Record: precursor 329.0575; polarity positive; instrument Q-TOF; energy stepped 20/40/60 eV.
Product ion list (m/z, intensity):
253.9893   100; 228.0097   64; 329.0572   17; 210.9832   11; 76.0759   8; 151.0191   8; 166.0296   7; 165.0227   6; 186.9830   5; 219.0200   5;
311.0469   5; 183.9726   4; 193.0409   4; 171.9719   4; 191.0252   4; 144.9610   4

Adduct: [M+H]+
Neutral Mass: 328.0494
Precursor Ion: C13H15Cl2N4O2+
Fragments: 253.9893 C10H6Cl2N3O+, 228.0097 C9H8Cl2N3+, 210.9832 C9H5Cl2N2+
Formula: C13H14Cl2N4O2
Rdbe: 8
Groups: alcohol, urea, benzene ring, pyrazole, aryl chloride
Name: 1-[1-(2,4-dichlorophenyl)-1H-pyrazol-3-yl]-3-(3-hydroxypropyl)urea
Smiles: O=C(NCCCO)Nc1ccn(-c2ccc(Cl)cc2Cl)n1
